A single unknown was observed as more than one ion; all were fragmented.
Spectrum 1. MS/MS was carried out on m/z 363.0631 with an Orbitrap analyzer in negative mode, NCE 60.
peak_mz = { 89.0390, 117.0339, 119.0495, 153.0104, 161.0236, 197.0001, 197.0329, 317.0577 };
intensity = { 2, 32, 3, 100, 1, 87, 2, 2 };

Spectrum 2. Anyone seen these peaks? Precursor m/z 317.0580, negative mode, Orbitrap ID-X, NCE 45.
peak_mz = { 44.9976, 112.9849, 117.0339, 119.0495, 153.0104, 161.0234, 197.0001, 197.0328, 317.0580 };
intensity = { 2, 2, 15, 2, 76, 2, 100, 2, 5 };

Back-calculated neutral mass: 318.0649 from 363.0631 as [M+HCOO]-, 318.0653 from 317.0580 as [M-H]-.
FORMULA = C17H15ClO4
FRAGMENTS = from the [M+HCOO]- precursor, 197.0001 C9H6ClO3-, 153.0104 C8H6ClO-, 119.0495 C8H7O-, 117.0339 C8H5O-
SMILES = c1c(O)cccc1CCOC(=O)C=Cc1ccc(Cl)c(O)c1
